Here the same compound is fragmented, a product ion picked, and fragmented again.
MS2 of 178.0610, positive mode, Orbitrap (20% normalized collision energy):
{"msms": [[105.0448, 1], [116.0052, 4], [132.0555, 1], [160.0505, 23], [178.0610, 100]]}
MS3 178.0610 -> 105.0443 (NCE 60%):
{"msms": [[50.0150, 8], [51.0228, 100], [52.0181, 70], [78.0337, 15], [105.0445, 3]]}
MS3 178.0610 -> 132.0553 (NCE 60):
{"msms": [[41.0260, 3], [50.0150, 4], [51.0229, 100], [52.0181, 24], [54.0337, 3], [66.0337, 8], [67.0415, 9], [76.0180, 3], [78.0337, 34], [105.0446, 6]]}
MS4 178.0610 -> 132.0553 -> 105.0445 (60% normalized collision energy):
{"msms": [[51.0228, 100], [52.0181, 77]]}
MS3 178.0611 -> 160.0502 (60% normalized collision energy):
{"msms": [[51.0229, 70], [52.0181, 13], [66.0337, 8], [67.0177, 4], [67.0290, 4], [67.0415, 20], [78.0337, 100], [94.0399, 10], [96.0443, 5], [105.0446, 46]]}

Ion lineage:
C8H8N3O2+ -(CH2O2)-> C7H6N3+ -(CHN)-> C6H5N2+
C8H8N3O2+ -(H2O)-> C8H6N3O+
adduct	[M+H]+
formula	C8H7N3O2
smiles	c1cc2ncc(C(=O)O)c(C)n2n1
name	7-methylpyrazolo[1,5-a]pyrimidine-6-carboxylic acid
